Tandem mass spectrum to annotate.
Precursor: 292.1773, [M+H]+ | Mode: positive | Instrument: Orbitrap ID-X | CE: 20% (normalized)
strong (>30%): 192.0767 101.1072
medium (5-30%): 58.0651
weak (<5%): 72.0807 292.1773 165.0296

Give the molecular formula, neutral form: C14H21N5O2
Translate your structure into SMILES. CN(C)C(=O)c1cc(NC(=O)N2CC(N(C)C)C2)ccn1
